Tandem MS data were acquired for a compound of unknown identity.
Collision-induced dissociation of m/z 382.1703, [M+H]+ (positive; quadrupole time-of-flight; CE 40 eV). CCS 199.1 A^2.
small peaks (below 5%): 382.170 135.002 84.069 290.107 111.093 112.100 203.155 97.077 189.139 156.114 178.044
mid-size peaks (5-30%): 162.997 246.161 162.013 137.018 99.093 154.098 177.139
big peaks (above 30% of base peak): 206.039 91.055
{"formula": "C20H23N5OS", "smiles": "c1cccc(CN2CCN(CCNC(=O)c3nc4cccnc4s3)CC2)c1"}
